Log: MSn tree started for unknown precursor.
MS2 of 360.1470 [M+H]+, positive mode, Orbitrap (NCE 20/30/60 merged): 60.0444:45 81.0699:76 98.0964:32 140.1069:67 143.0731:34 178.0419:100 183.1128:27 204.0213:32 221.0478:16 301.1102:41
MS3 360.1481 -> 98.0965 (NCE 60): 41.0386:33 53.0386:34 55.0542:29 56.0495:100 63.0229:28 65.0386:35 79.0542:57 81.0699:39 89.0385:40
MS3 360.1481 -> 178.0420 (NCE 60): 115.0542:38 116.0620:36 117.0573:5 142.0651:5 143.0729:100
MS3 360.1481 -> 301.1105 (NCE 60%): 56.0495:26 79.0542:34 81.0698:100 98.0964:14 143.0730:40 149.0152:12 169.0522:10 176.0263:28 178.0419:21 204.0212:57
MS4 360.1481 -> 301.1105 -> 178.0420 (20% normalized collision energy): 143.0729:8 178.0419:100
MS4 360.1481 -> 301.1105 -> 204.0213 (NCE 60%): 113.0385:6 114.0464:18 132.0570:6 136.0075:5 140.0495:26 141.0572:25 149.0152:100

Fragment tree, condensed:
C19H23ClN3O2+ -(C13H11ClN2O2)-> C6H12N+
C19H23ClN3O2+ -(C9H14N2O2)-> C10H9ClN+
C19H23ClN3O2+ -(C2H5NO)-> C17H18ClN2O+ -(C7H9NO)-> C10H9ClN+
C19H23ClN3O2+ -(C2H5NO)-> C17H18ClN2O+ -(C6H11N)-> C11H7ClNO+
State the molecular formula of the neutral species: C19H22ClN3O2
2D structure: N(C(C)=O)C1CCC(NC(=O)c2cc(-c3ccc(Cl)cc3)c[nH]2)CC1
